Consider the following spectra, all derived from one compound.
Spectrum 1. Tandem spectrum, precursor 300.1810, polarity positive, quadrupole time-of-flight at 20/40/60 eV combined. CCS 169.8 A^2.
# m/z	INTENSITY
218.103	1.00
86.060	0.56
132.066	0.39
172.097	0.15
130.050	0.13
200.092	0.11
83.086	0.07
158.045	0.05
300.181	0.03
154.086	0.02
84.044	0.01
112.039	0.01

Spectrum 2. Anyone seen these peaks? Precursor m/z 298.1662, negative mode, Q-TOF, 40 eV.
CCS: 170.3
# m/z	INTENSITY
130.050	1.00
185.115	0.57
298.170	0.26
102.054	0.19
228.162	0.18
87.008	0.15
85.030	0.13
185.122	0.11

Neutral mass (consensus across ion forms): 299.1737 from 300.1810 as [M+H]+, 299.1735 from 298.1662 as [M-H]-
Elemental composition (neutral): C15H25NO5. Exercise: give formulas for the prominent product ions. from the [M-H]- precursor, 185.115 C10H17O3-; 130.050 C5H8NO3-; 102.054 C4H8NO2-; 87.008 C3H3O3-; 85.030 C4H5O2-. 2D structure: C1CCCC(OC(CC)C(=O)N2CCOC(C(=O)O)C2)C1. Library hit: 4-[2-(cyclohexyloxy)butanoyl]morpholine-2-carboxylic acid.
